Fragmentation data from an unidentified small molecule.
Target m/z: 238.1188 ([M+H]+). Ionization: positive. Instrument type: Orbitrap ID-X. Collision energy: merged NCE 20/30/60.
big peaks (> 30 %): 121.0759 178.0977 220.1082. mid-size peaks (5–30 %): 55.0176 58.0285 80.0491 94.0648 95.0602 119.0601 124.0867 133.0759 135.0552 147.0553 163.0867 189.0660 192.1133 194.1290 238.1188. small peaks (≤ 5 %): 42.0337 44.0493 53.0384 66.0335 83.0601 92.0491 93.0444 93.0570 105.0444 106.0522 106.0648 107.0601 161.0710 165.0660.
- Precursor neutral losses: H2O (water) to 220.1082
- Neutral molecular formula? C11H15N3O3
- Which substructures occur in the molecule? carboxylic acid; lactam; pyrazole
- Proposed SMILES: CN1C(=O)CCC(C(=O)O)C1c1cnn(C)c1
